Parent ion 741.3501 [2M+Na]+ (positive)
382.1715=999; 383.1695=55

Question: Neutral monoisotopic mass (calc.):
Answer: 359.1821
Question: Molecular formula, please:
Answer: C17H24F3N3O2
Question: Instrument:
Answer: Bruker timsTOF Pro 2
Question: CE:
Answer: stepped 20/40/60 eV
Question: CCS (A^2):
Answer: 246.8
